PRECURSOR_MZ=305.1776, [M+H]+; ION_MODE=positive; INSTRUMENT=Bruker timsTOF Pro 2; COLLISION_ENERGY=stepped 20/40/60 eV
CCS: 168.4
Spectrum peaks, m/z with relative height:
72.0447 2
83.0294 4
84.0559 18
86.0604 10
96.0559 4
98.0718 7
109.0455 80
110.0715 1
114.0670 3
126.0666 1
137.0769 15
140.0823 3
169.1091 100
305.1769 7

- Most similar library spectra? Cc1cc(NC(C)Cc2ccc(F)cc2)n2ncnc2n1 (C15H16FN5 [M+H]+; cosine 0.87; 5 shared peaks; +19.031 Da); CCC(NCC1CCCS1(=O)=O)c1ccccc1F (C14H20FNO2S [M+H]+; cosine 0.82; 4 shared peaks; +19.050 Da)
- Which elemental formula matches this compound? C16H21FN4O
- Can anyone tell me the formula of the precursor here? C16H22FN4O+
- Unsaturation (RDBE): 8
- Compound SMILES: CCC(c1ccc(F)cc1)N1CCOC(c2nncn2C)C1
